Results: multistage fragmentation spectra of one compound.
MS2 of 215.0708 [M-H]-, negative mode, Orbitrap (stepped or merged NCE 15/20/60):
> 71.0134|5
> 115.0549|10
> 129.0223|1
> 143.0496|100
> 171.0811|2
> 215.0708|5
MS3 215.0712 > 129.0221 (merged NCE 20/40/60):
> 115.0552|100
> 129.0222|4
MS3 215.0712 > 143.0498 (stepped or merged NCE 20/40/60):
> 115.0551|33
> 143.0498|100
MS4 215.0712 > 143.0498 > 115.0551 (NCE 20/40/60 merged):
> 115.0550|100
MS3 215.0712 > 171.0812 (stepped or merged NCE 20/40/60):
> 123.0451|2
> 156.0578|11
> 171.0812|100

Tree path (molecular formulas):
C13H11O3- -(C3H4O2)-> C10H7O- -(CO)-> C9H7-
C13H11O3- -(CO2)-> C12H11O-
- Give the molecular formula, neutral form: C13H12O3
- Annotation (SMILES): CC(Oc1ccc2ccccc2c1)C(=O)O
